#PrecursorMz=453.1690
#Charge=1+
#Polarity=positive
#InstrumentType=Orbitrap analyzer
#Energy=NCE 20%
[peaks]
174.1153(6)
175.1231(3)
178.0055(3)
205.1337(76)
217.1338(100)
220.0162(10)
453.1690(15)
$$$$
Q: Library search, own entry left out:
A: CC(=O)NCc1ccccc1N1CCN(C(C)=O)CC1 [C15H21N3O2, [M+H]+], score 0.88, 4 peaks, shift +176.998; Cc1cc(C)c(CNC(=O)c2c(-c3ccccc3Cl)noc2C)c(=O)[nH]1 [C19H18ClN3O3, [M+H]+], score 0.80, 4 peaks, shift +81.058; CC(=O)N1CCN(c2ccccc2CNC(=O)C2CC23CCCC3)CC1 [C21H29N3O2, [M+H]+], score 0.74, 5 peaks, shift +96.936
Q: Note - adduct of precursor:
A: [M+H]+
Q: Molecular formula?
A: C24H25ClN4O3
Q: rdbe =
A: 14
Q: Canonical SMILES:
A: CC(=O)N1CCN(c2ccccc2CNC(=O)c2c(-c3ccccc3Cl)noc2C)CC1
